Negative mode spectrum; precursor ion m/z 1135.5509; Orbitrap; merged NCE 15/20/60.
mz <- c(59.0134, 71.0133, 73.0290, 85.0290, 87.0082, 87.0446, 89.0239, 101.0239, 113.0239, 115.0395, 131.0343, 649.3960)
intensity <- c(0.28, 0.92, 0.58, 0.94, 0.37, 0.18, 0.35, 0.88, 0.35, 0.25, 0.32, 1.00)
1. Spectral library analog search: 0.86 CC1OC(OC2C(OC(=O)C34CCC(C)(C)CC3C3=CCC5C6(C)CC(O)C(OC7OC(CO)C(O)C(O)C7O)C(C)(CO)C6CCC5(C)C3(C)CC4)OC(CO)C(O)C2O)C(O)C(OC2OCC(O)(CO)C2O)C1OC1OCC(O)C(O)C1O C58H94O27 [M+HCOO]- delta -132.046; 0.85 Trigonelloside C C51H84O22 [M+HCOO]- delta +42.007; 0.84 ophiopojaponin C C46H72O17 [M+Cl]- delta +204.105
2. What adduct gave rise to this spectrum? [M+HCOO]-
3. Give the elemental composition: C53H86O23
4. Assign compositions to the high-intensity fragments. 101.0239 C4H5O3-; 87.0082 C3H3O3-; 85.0290 C4H5O2-; 73.0290 C3H5O2-; 71.0133 C3H3O2-
5. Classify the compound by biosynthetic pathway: Terpenoids; Triterpenoids
6. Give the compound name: Polygalasaponin F
7. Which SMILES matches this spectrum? CC1OC(OC2C(OC(=O)C34CCC(C)(C)CC3C3=CCC5C6(C)CC(O)C(OC7OC(CO)C(O)C(O)C7O)C(C)(CO)C6CCC5(C)C3(C)CC4)OC(CO)C(O)C2O)C(O)C(O)C1OC1OCC(O)C(O)C1O
